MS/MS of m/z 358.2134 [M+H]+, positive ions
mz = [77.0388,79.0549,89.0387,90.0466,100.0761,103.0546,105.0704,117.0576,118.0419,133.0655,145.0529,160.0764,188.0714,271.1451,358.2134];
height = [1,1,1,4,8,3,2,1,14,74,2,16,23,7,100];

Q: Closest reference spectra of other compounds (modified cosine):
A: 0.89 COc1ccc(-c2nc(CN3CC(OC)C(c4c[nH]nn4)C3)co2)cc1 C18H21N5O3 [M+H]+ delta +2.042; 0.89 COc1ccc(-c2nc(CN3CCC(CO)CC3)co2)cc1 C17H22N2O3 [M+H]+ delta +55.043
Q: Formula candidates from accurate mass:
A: C20H27N3O3 (+2.5 ppm), C14H29F2N3O5 (-3.9 ppm), C10H31N9OS2 (-8.9 ppm), C16H23N9O (+10.0 ppm); 41 CHNOPSFCl formulas within 10 ppm
Q: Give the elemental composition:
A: C20H27N3O3
Q: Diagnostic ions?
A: 100.0761 = methylene-morpholinium
Q: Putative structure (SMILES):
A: COc1ccc(-c2nc(CN3CCC(CN4CCOCC4)C3)co2)cc1
Q: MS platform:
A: Bruker timsTOF Pro 2
Q: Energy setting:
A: 20/40/60 eV combined
Q: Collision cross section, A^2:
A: 184.2
